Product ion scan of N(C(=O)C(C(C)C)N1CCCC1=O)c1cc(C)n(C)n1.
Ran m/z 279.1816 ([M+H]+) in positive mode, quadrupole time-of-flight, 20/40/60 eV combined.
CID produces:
# +++ (>30%)
140.1080
# ++ (5-30%)
168.1027; 86.0608; 261.1722
# + (<5%)
98.0606; 233.1769
